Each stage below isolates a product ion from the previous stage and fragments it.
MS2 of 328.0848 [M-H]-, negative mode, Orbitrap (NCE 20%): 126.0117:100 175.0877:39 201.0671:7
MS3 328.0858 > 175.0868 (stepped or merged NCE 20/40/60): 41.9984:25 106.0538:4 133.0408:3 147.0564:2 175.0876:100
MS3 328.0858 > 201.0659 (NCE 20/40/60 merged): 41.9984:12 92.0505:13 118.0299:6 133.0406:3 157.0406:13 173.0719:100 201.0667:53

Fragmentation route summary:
C17H15ClN3O2- -(C7H4ClNO)-> C10H11N2O-
C17H15ClN3O2- -(C6H6ClN)-> C11H9N2O2-
Formula	C17H16ClN3O2
Smiles	O=C(Nc1ccc(Cl)cc1)Nc1ccc(N2CCCC2=O)cc1
